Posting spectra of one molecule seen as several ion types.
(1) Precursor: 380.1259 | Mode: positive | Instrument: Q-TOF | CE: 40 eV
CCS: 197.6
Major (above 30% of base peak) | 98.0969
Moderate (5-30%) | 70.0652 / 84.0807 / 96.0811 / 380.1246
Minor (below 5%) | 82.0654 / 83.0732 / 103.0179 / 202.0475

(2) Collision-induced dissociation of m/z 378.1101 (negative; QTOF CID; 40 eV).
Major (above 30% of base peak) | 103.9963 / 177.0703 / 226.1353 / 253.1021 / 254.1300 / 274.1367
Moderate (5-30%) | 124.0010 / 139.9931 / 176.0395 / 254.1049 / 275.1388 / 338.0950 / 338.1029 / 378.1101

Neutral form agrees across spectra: 379.1186 from 380.1259 as [M+H]+, 379.1174 from 378.1101 as [M-H]-.
From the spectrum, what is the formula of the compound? C15H20F3N3O3S
MS2 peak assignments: from the [M+H]+ precursor, 202.0475 C9H7F3NO+; 98.0969 C6H12N+; 96.0811 C6H10N+; 84.0807 C5H10N+; 70.0652 C4H8N+
Please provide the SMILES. c1cc(C(=O)NCC(F)(F)F)ccc1S(=O)(=O)NC1CCCN(C)C1
Identify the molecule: 4-[(1-methylpiperidin-3-yl)sulfamoyl]-N-(2,2,2-trifluoroethyl)benzamide
